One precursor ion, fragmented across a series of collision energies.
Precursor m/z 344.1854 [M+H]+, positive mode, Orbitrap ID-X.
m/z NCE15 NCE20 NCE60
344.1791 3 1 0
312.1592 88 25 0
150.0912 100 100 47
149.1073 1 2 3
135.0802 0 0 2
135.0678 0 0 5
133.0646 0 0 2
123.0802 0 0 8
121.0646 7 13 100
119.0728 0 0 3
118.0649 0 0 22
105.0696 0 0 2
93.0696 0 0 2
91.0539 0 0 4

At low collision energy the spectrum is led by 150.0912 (C9H12NO+); at high energy, 121.0646 (C8H9O+) takes over.
FRAGMENTS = 312.1592 C19H22NO3+, 150.0912 C9H12NO+, 121.0646 C8H9O+, 118.0649 C8H8N+
FORMULA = C20H25NO4
SMILES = COc1ccc(CCC(=O)NCC(OC)c2cccc(OC)c2)cc1
